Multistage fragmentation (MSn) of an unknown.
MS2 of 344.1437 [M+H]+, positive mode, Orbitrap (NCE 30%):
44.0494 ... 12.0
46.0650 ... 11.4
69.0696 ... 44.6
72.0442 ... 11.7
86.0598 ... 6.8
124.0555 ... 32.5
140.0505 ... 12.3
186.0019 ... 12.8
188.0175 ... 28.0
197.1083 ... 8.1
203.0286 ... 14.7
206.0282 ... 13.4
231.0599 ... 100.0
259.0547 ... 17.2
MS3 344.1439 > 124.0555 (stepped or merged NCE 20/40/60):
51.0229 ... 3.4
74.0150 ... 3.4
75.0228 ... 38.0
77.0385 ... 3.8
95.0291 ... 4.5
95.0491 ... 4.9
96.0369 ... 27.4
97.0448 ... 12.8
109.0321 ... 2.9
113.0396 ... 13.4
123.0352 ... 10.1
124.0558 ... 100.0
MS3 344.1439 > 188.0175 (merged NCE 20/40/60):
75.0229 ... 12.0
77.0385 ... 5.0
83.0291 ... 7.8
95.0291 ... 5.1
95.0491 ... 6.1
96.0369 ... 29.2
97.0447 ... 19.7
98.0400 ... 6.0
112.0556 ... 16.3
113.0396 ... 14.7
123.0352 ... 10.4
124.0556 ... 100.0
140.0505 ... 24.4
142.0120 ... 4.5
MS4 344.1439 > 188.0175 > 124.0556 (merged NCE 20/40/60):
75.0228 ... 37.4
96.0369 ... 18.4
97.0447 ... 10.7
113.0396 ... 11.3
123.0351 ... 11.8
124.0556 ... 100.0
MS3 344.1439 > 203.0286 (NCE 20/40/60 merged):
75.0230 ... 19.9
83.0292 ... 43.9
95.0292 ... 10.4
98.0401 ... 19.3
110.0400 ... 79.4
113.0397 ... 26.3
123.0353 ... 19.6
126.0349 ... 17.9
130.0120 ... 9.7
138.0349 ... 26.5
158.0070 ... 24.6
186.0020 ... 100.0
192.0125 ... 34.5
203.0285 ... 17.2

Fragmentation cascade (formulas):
C15H23FN3O3S+ -(C8H16N2O3S)-> C7H7FN+
C15H23FN3O3S+ -(C8H16N2O)-> C7H7FNO2S+ -(O2S)-> C7H7FN+
C15H23FN3O3S+ -(C8H15NO)-> C7H8FN2O2S+
Identify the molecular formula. C15H22FN3O3S
What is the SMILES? c1(S(=O)(=O)NC2CC(C)C2)cc(F)ccc1NCC(=O)N(C)C
